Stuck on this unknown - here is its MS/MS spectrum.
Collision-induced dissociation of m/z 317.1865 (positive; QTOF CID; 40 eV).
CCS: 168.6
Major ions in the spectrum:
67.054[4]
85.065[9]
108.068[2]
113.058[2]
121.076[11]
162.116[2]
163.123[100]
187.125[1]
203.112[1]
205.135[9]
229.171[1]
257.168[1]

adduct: [M+H]+
formula: C18H24N2O3
smiles: CC(=O)N1CC(C)CN(C(=O)C2CCCOC2)c2ccccc21
